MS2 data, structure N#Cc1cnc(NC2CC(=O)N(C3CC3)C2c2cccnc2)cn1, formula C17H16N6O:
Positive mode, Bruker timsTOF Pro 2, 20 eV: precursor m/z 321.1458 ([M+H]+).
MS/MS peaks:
{"data": [[118.0649, 3], [173.1079, 25], [201.1029, 84], [222.0780, 10], [264.0884, 3], [321.1462, 100]]}
